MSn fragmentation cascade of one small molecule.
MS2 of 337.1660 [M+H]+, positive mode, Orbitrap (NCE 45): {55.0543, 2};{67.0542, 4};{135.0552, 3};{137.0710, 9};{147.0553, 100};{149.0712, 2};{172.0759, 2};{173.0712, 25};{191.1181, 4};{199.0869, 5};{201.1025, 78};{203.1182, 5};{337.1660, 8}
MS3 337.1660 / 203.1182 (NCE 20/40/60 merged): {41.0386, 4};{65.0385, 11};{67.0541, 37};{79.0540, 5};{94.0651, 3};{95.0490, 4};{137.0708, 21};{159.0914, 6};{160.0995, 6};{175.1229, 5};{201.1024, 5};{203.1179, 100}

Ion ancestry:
C19H21N4O2+, minus C7H6N2O gives C12H15N2O+
What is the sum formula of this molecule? C19H20N4O2. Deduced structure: c1ccc2oc(N3CCC(COc4ccc(C5CC5)nn4)C3)nc2c1.
